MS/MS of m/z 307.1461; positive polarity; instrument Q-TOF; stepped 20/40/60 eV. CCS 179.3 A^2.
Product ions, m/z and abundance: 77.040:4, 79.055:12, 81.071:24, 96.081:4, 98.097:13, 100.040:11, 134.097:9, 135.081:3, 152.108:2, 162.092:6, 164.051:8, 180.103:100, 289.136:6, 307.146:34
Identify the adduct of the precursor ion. [M+H]+. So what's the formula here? C16H19FN2O3. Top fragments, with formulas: 289.136 C16H18FN2O2+, 164.051 C9H7FNO+, 98.097 C6H12N+, 96.081 C6H10N+. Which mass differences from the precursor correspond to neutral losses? H2O (water) to 289.136. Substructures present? amide, phenol, benzene ring, aryl fluoride. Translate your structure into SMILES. CC(C)(C)c1cnc(CCC(=O)Nc2ccc(O)cc2F)o1. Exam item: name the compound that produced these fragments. 3-(5-tert-butyl-1,3-oxazol-2-yl)-N-(2-fluoro-4-hydroxyphenyl)propanamide.
